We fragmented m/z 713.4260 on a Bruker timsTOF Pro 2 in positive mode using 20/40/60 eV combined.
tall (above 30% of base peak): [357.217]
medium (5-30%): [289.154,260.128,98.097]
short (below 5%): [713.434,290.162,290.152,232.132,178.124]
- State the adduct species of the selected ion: [2M+H]+
- Write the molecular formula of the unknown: C21H28N2O3
- Give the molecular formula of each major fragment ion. 357.217 C21H29N2O3+, 289.154 C16H21N2O3+, 260.128 C15H18NO3+, 98.097 C6H12N+
- Which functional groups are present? amide; lactam; phenol; benzene ring; piperidine
- Elucidated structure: O=C(C1CC(=O)N(C2CCCC2)C1)N1CCC(c2ccc(O)cc2)CC1
